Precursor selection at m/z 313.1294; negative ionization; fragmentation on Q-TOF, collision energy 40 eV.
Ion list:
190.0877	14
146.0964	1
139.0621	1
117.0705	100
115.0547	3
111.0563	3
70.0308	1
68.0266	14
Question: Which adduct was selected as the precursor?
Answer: [M-H]-
Question: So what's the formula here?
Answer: C16H18N4O3
Question: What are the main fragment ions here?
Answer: 190.0877 C11H12NO2-, 117.0705 C9H9-, 68.0266 C2H2N3-
Question: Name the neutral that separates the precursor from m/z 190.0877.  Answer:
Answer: C5H5N3O
Question: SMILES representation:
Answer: O=C(O)C1CN(C(=O)CCn2ccnn2)CC1c1ccccc1
